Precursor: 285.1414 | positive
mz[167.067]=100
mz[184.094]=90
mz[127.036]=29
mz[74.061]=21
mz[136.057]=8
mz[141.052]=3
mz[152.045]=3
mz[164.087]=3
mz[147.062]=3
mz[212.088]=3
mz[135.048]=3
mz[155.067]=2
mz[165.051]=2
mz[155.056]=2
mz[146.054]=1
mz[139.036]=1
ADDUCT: [M+H]+
FORMULA: C14H18F2N2O2
PRECURSOR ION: C14H19F2N2O2+
FRAGMENTS: 184.094 C10H12F2N+; 167.067 C10H9F2+; 164.087 C10H11FN+; 152.045 C9H6F2+; 141.052 C8H7F2+; 127.036 C7H5F2+; 74.061 C3H8NO+
SMILES: COCC(N)C(=O)N1CCc2c(F)cc(F)cc2C1C
NAME: 2-amino-1-(5,7-difluoro-1-methyl-1,2,3,4-tetrahydroisoquinolin-2-yl)-3-methoxypropan-1-one
INSTRUMENT: Bruker timsTOF Pro 2
COLLISION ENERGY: 40 eV
CCS: 167.5
